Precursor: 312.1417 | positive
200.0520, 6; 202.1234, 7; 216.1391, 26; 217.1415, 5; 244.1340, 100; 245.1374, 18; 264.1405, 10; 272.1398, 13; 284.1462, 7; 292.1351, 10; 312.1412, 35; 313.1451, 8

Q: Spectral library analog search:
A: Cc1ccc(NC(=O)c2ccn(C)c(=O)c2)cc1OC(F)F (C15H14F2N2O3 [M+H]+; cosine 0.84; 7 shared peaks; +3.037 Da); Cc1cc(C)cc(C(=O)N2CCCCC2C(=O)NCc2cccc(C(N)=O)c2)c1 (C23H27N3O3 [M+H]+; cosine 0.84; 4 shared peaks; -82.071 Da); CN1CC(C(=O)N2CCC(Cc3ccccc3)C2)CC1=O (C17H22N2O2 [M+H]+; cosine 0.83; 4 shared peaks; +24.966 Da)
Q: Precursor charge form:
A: [M+H]+
Q: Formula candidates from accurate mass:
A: C11H17N7O4 (+0.7 ppm), C16H19F2NO3 (+3.6 ppm), C10H22ClN5O4 (-5.2 ppm), C13H23F2NO3S (-7.2 ppm); 28 CHNOPSFCl formulas within 10 ppm
Q: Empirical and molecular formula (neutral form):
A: C16H19F2NO3
Q: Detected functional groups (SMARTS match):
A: imide, benzene ring
Q: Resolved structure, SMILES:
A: CCC1(CC)CC(=O)N(c2cccc(OC(F)F)c2C)C1=O
Q: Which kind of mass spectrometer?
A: Bruker timsTOF Pro 2
Q: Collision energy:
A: 20 eV
Q: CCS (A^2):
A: 166.9
